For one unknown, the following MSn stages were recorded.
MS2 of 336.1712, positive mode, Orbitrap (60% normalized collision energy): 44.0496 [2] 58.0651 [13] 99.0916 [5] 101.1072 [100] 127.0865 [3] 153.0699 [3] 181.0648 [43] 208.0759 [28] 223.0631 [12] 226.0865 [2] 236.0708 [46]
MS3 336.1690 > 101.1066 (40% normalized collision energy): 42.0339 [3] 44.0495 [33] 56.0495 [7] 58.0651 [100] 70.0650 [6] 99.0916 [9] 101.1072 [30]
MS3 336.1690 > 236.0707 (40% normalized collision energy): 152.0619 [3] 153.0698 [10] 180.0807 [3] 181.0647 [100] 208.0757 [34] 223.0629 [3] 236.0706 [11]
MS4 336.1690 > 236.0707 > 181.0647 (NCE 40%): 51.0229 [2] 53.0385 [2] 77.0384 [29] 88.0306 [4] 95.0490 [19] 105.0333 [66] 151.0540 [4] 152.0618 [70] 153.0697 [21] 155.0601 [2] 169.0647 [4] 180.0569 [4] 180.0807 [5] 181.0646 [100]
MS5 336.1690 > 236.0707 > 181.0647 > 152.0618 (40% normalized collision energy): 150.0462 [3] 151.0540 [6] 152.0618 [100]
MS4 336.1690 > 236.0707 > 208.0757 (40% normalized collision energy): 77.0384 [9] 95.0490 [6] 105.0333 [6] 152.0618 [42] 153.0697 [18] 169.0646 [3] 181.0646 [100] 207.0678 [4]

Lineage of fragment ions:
C20H22N3O2+ -(C15H9NO2)-> C5H13N2+
C20H22N3O2+ -(C5H12N2)-> C15H10NO2+ -(C2HNO)-> C13H9O+ -(CHO)-> C12H8+
C20H22N3O2+ -(C5H12N2)-> C15H10NO2+ -(CO)-> C14H10NO+
- which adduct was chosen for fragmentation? [M+H]+
- Provide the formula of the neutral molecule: C20H21N3O2
- Report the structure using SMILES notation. CN1CCN(C(=O)c2cc3cc(Oc4ccccc4)ccc3[nH]2)CC1
- Identify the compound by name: (4-methylpiperazin-1-yl)(5-phenoxy-1H-indol-2-yl)methanone
